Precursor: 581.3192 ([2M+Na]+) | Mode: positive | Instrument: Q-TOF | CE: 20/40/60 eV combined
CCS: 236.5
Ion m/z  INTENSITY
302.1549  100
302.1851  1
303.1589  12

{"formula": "C13H23F2NO3", "rdbe": "2"}
